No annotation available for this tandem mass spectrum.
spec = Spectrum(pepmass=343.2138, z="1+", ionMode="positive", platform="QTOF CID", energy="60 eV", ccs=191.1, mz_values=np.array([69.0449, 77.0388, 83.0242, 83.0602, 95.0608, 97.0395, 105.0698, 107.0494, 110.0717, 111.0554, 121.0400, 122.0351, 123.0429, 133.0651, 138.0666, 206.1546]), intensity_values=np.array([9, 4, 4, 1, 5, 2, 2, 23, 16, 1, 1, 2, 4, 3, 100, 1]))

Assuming [M+H]+, what neutral mass results? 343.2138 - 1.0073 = 342.2065 Da.
Accurate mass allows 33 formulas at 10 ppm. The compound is C19H26N4O2 (+2.8 ppm, 9 rings plus double bonds).
Fragments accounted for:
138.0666 C6H8N3O+, loss of C13H19NO
133.0651 C9H9O+, loss of C10H18N4O
110.0717 C5H8N3+, loss of C14H19NO2
107.0494 C7H7O+, loss of C12H20N4O; hydroxybenzyl
95.0608 C5H7N2+, loss of C14H20N2O2
83.0242 C3H3N2O+, loss of C16H24N2O
77.0388 C6H5+, loss of C13H22N4O2; phenyl
69.0449 C3H5N2+, loss of C16H22N2O2
Annotated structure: N-(1,3-dimethyl-1H-pyrazol-5-yl)-4-[2-(4-hydroxyphenyl)ethyl]piperidine-1-carboxamide (C19H26N4O2), Cc1cc(NC(=O)N2CCC(CCc3ccc(O)cc3)CC2)n(C)n1
